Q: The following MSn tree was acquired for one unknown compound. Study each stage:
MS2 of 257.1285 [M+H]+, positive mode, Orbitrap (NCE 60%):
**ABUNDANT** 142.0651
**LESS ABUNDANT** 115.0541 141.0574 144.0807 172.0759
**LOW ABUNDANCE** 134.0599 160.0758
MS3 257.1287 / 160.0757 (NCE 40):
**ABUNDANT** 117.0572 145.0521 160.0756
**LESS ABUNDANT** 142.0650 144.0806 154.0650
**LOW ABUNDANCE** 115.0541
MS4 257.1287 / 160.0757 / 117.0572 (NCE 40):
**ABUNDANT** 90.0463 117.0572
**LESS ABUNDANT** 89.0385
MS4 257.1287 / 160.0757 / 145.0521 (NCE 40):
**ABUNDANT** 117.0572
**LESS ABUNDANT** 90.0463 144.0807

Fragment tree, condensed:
C15H17N2O2+, minus C5H7NO gives C10H10NO+, minus C2H3O gives C8H7N+
C15H17N2O2+, minus C5H7NO gives C10H10NO+, minus CH3 gives C9H7NO+
Formula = C15H16N2O2
Smiles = COc1ccc2cccnc2c1CNC(=O)C1CC1
